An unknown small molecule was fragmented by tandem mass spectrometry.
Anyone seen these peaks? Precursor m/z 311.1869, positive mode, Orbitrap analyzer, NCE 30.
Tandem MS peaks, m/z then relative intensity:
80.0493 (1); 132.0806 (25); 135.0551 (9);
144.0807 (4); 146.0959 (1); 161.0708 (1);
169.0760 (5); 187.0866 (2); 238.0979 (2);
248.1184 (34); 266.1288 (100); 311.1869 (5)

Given [M+H]+, one obtains M = 311.1869 - 1.0073 = 310.1796 Da.
Formula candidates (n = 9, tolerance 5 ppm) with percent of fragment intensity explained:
C10H24ClFN8 -0.1 ppm, 57%
C18H22N4O +0.8 ppm, 81%
C8H20F2N10O +2.1 ppm, 76%
C15H23FN4O2 -2.8 ppm, 23%
C16H27N2O2P -4.5 ppm, 22%
Formula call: C18H22N4O | +0.8 ppm | RDBE 10
Interpreting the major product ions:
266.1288 C16H16N3O+, loss of dimethylamine or ethylamine (C2H7N)
248.1184 C16H14N3+, loss of C2H9NO
169.0760 C11H9N2+, loss of C7H14N2O
135.0551 C7H7N2O+, loss of C11H16N2
132.0806 C9H10N+, loss of C9H13N3O
Which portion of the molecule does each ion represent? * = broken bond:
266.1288 *C(=O)c1cccnc1N1CCC(c2ccccn2)CC1
Confirmed: c1ccnc(C2CCN(c3ncccc3C(=O)N(C)C)CC2)c1 (C18H22N4O).
